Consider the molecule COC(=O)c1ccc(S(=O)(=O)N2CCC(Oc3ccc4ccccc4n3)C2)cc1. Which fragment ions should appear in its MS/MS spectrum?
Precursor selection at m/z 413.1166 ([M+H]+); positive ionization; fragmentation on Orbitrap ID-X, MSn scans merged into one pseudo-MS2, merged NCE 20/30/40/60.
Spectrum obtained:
Major: 146.0598 [C9H8NO+], 268.0637 [C12H14NO4S+], 128.0493 [C9H6N+], 163.0500, 413.1159 [C21H21N2O5S+], 199.0058 [C8H7O4S+], 135.0438 [C8H7O2+], 103.0176 [C7H3O+]
